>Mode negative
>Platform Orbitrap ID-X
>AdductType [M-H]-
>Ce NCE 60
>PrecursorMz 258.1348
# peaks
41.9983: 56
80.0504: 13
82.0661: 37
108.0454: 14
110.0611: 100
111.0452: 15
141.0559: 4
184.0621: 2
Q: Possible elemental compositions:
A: C8H17F4N5 (+0.3 ppm), C12H21NO5 (+0.4 ppm), C13H25NS2 (-3.0 ppm), C13H17N5O (-4.8 ppm)
Q: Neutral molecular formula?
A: C12H21NO5
Q: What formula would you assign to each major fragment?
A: 110.0611 C6H8NO-, 82.0661 C5H8N-, 41.9983 CNO-
Q: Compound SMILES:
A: CC(C)(C)OC(=O)NC(C(=O)O)C1CCOCC1
